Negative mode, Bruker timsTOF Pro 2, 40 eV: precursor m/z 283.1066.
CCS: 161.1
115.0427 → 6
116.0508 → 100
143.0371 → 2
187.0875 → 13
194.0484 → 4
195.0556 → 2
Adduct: [M-H]-. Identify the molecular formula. C14H15F3N2O. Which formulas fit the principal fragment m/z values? 187.0875 C11H11N2O-; 116.0508 C8H6N-; 115.0427 C8H5N-. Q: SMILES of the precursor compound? CCN(CCC(F)(F)F)C(=O)c1cc2ccccc2[nH]1.
